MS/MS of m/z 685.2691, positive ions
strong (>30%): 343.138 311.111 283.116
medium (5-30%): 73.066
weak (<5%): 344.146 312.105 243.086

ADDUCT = [2M+H]+
NEUTRAL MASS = 342.1304
FORMULA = C15H17F3N4O2
FRAGMENTS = 343.138 C15H18F3N4O2+; 311.111 C14H14F3N4O+; 283.116 C13H14F3N4+; 73.066 C4H9O+
SMILES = COC(C)(C)C(=O)Nc1cc(-c2n[nH]c(C)n2)cc(C(F)(F)F)c1
INSTRUMENT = Bruker timsTOF Pro 2
COLLISION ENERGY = 60 eV
CCS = 243.6
